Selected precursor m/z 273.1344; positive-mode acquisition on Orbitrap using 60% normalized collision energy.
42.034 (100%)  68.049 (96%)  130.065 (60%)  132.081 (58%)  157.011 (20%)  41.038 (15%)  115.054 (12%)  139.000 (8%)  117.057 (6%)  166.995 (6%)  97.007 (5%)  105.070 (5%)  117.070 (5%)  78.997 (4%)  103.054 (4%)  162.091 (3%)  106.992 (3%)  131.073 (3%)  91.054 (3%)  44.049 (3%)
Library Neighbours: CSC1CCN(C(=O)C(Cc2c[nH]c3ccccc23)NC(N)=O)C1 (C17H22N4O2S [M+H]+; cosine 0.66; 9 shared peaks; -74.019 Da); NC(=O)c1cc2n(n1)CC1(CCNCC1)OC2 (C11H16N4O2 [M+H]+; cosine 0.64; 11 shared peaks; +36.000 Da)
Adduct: [M+H]+
Neutral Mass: 272.1273
Formula: C14H16N4O2
Precursor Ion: C14H17N4O2+
Fragments: 130.065 C9H8N+, 68.049 C4H6N+, 42.034 C2H4N+
Smiles: OC(=O)C1Cc2ccccc2CN1Cc1cn(C)nn1
Name: 2-[(1-methyl-1H-1,2,3-triazol-4-yl)methyl]-1,2,3,4-tetrahydroisoquinoline-3-carboxylic acid
